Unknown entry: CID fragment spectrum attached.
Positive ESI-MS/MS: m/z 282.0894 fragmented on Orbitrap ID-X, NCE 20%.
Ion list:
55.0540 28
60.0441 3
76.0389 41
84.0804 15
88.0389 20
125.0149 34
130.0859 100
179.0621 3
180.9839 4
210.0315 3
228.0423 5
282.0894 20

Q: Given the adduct [M+H]+, what is the neutral mass? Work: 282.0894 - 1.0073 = 281.0821 Da.
5 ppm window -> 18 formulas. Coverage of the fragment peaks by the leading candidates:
C14H16ClNO3 +0.9 ppm, 98%
C13H16NO4P +1.5 ppm, 98%
C12H12FN3O4 +3.3 ppm, 98%
While C14H16ClNO3 and C13H16NO4P explain an equal share of the peaks, the assignment goes to C14H16ClNO3 (+0.9 ppm, RDBE 7).
Formulas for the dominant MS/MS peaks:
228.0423 C10H11ClNO3+, loss of C4H6
130.0859 C6H12NO2+, loss of C8H5ClO
125.0149 C7H6Cl+, loss of C7H11NO3; chlorobenzyl
88.0389 C3H6NO2+, loss of C11H11ClO
84.0804 C5H10N+, loss of C9H7ClO3
76.0389 C2H6NO2+, loss of C12H11ClO
55.0540 C4H7+, loss of C10H10ClNO3
Q: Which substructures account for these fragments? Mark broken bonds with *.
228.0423 *N(CC(=O)O)C(=O)Cc1ccc(Cl)cc1
130.0859 *N(CC(=O)O)CC1CC1
125.0149 *Cc1ccc(Cl)cc1
88.0389 *CN(*)CC(=O)O
The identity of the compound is O=C(O)CN(CC1CC1)C(=O)Cc1ccc(Cl)cc1, formula C14H16ClNO3.
